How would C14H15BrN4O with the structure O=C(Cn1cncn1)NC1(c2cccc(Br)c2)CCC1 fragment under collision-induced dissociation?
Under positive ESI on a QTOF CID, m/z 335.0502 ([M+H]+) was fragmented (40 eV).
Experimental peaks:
>30%: 70.0404 [C2H4N3+] 127.0621 [C4H7N4O+] 129.0705 [C10H9+] 130.0781 [C10H10+]. 5-30%: 72.0559 110.0358 [C4H4N3O+] 116.0621 180.9652 [C8H6Br+] 208.9964 [C10H10Br+].
